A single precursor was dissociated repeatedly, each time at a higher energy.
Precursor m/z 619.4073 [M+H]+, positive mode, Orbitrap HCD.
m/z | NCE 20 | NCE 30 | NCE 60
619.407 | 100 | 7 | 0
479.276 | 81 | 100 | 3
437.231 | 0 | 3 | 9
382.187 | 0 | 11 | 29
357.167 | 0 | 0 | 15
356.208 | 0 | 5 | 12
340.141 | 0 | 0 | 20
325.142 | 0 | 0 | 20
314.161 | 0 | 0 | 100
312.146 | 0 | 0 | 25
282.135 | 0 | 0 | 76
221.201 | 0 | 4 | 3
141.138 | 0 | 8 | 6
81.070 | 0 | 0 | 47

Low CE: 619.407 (C34H51N8O3+) most intense. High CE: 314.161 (C16H20N5O2+) most intense.
Q: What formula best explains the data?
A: C34H50N8O3
Q: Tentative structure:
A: N(c1ncc2c(n1)N(C(C)C)C(CC)C(=O)N2C)c1ccc(C(=O)NC2CCC(N3CCN(CC4CC4)CC3)CC2)cc1OC
Q: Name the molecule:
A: Volasertib
